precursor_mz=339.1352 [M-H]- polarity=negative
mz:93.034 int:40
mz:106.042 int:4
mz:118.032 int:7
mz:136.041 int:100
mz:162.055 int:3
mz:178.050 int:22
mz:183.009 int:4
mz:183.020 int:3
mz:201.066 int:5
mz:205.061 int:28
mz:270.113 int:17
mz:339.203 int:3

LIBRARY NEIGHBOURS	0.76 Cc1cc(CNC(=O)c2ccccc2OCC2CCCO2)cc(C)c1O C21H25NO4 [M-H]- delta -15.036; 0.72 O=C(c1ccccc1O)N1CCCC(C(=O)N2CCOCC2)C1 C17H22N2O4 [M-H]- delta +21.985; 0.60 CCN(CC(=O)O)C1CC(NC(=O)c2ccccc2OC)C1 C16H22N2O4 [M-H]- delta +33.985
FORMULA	C19H20N2O4
FRAGMENTS	270.113 C16H16NO3-, 205.061 C10H9N2O3-, 178.050 C9H8NO3-, 136.041 C7H6NO2-, 93.034 C6H5O-
GROUPS	amide, lactam, alcohol, benzene ring
SMILES	O=C(NC(CO)Cc1ccccc1)c1ccc2c(c1)C(=O)NCCO2
INSTRUMENT	Bruker timsTOF Pro 2
COLLISION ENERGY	40 eV
CCS	188.9
